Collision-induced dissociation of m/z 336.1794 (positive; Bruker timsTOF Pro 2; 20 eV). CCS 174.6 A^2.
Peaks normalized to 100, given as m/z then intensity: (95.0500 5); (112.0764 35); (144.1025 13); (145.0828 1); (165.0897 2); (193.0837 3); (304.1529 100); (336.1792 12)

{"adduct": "[M+H]+", "formula": "C16H24F3NO3", "smiles": "COC(=O)C1CCCC1NC(=O)CC1CCC(C(F)(F)F)CC1"}
